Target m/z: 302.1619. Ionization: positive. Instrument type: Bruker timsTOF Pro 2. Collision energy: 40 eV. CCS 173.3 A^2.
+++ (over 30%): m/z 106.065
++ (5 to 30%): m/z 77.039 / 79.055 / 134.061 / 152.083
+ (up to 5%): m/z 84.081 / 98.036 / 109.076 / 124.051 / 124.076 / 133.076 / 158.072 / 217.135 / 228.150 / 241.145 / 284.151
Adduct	[M+H]+
Fragments	284.151 C15H18N5O+; 152.083 C7H10N3O+; 134.061 C8H8NO+; 106.065 C7H8N+; 77.039 C6H5+
Formula	C15H19N5O2
Groups	amide, pyridine, piperidine
Smiles	Cc1ccc(C(=O)N2CCCCC2c2nc(=O)[nH][nH]2)nc1C
